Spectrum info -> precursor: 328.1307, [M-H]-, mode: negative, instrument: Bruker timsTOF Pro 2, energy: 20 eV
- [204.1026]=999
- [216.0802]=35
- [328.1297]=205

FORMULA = C17H19N3O4
SMILES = O=C(O)Cn1ccc(NC(=O)c2ccc(OC3CCCC3)cc2)n1
